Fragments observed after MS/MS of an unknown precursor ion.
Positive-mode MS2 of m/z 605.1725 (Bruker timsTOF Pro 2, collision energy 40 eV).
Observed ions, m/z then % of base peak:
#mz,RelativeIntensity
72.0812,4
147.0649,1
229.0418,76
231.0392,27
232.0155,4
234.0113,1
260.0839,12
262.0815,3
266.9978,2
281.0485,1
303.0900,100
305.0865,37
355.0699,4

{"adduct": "[2M+H]+", "precursor_ion": "C32H31Cl2N4O4+", "fragments": "303.0900 C16H16ClN2O2+, 260.0839 C15H15ClNO+, 232.0155 C12H7ClNO2+, 229.0418 C14H10ClO+, 72.0812 C4H10N+", "formula": "C16H15ClN2O2", "rdbe": "10", "groups": "urea; benzene ring; aryl chloride", "smiles": "CN1C(=O)NC2CC1(C)Oc1c2cc(Cl)c2ccccc12"}
